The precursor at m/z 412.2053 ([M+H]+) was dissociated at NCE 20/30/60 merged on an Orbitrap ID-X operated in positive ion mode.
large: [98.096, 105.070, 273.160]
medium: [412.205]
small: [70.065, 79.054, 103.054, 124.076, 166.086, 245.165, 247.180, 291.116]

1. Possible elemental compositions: C23H29N3O2S (-0.1 ppm), C20H27F2N3O4 (+2.6 ppm), C17H32Cl2FN5O (+3.0 ppm), C18H29F4N3OS (+3.1 ppm); 46 CHNOPSFCl formulas within 5 ppm
2. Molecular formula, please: C23H29N3O2S
3. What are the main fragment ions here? 273.160 C16H21N2O2+; 245.165 C15H21N2O+; 105.070 C8H9+; 98.096 C6H12N+
4. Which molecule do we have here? 3-METHYL-N3-[(4-METHYLPHENYL)METHYL]-N1-[3-(METHYLSULFANYL)PHENYL]PIPERIDINE-1,3-DICARBOXAMIDE
5. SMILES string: CSc1cccc(NC(=O)N2CCCC(C)(C(=O)NCc3ccc(C)cc3)C2)c1
